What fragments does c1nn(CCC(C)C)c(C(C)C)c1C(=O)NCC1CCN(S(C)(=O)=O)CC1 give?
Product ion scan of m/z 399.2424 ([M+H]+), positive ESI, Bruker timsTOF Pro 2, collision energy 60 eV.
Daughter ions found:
137.071,100 = C7H9N2O+
119.061,19 = C7H7N2+
207.150,15 = C12H19N2O+
109.040,11
109.076,9 = C6H9N2+
81.045,5
122.048,4
111.092,3 = C6H11N2+
92.050,2 = C6H6N+
Collision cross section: 198.1
